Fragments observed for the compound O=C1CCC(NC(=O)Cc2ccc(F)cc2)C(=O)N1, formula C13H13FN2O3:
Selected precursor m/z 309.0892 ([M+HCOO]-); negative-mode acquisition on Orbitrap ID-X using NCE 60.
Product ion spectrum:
strong (>30%): 127.0508 135.0247 109.0403
medium (5-30%): 41.9981 82.0293 44.9978 67.0297
